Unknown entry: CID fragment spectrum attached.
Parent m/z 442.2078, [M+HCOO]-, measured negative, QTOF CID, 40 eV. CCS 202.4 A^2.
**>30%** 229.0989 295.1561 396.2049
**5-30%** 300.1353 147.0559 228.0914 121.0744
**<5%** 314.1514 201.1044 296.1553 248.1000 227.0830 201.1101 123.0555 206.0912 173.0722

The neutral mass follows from [M+HCOO]- as 442.2078 - 44.9982 = 397.2096 Da.
53 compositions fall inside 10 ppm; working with C21H27N5O3 (-4.5 ppm; RDBE 11).
What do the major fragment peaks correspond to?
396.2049 C21H26N5O3-, loss of formic acid from the adduct (CH2O2)
314.1514 C17H20N3O3-, loss of C5H8N2O2
300.1353 C16H18N3O3-, loss of C6H10N2O2
295.1561 C17H19N4O-, loss of C5H9NO4
229.0989 C13H13N2O2-, loss of C9H15N3O3
201.1044 C12H13N2O-, loss of C10H15N3O4
147.0559 C8H7N2O-, loss of C14H21N3O4
Fragment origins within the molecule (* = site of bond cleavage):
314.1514 *C1C(C(=O)NCC2(c3ccccn3)CC2)CC(=O)N1CCOC
300.1353 *OCCN1C(=O)CC(C(=O)NCC2(c3ccccn3)CC2)C1*
295.1561 *CC(C(=O)NCC1(c2ccccn2)CC1)C(*)c1nccn1C
229.0989 *C(=O)CC(*)C(=O)NCC1(c2ccccn2)CC1
Result: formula C21H27N5O3, SMILES COCCN1C(=O)CC(C(=O)NCC2(c3ccccn3)CC2)C1c1nccn1C
